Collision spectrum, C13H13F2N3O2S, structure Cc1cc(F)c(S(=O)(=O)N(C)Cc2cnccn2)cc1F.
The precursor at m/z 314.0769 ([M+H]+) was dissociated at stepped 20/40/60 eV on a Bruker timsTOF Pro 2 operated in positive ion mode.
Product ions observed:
{"data": [[66.0340, 6], [80.0370, 5, "C4H4N2+"], [81.0449, 7, "C4H5N2+"], [93.0450, 55, "C5H5N2+"], [94.0524, 32, "C5H6N2+"], [95.0604, 40, "C5H7N2+"], [108.0561, 12, "C5H6N3+"], [120.0086, 2], [122.0719, 23], [123.0791, 23], [127.0358, 9, "C7H5F2+"], [186.0341, 14], [190.9982, 4, "C7H5F2O2S+"], [221.0889, 4], [283.0358, 3, "C12H9F2N2O2S+"], [314.0776, 100, "C13H14F2N3O2S+"]]}
Collision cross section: 164.2
